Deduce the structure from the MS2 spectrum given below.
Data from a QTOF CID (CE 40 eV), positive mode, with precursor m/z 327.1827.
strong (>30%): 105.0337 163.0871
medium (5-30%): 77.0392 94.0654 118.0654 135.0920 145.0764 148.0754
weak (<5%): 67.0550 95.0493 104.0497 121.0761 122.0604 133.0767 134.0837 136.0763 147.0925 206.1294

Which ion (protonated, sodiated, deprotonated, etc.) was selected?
[M+H]+
Which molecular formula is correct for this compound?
C18H22N4O2
Putative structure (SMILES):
C(=O)(NCCNC(=O)c1cnc(C)nc1C(C)C)c1ccccc1
